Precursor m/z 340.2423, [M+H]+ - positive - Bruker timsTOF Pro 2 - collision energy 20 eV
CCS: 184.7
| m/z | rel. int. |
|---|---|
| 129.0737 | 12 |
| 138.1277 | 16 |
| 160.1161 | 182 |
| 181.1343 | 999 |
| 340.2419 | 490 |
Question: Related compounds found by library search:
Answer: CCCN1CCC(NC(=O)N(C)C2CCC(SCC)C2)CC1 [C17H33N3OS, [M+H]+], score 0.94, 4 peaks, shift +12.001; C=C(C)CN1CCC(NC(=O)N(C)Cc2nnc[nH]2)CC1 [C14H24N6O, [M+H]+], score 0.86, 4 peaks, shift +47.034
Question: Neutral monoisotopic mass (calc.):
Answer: 339.2344
Question: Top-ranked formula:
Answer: C18H33N3OS
Question: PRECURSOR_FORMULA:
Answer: C18H34N3OS+
Question: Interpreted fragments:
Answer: 181.1343 C10H17N2O+; 160.1161 C8H18NS+
Question: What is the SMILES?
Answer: C=C(C)CN1CCC(NC(=O)N(C)C2CCC(SCC)C2)CC1
